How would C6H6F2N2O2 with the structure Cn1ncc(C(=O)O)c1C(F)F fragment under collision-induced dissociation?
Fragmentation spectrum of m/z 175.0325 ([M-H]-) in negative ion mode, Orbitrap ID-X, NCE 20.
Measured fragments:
131.042 100
111.036 19
175.032 12
64.019 7
91.030 4
117.027 2
84.025 2
